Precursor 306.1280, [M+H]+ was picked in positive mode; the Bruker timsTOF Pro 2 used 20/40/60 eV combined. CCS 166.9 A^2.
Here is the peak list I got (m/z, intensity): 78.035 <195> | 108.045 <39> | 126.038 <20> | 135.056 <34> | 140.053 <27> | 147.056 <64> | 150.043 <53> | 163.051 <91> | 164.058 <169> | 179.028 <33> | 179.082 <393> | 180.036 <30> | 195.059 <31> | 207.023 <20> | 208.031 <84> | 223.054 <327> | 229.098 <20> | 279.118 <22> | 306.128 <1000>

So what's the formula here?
C15H19N3O2S
Please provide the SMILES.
COc1cccnc1N(C)C(=O)c1scnc1C(C)(C)C
Which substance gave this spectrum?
4-tert-butyl-N-(3-methoxypyridin-2-yl)-N-methyl-1,3-thiazole-5-carboxamide
